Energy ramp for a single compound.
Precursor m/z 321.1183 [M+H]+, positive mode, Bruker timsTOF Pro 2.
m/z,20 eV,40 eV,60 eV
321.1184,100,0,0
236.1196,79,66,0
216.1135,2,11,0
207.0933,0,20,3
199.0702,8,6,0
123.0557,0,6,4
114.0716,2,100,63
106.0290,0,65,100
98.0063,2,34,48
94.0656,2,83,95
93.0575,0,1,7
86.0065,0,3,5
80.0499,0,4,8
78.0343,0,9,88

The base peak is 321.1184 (C15H18FN4OS+) when the collision energy is low and 106.0290 (C6H4NO+) when it is high.
Identify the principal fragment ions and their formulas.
236.1196 C12H15FN3O+, 216.1135 C12H14N3O+, 207.0933 C11H12FN2O+, 114.0716 C6H9FN+, 106.0290 C6H4NO+, 98.0063 C4H4NS+, 94.0656 C6H8N+, 78.0343 C5H4N+
Best-fit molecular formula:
C15H17FN4OS
Q: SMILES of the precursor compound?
c1cc(C(=O)NCC2CC(F)CN2Cc2nccs2)ccn1
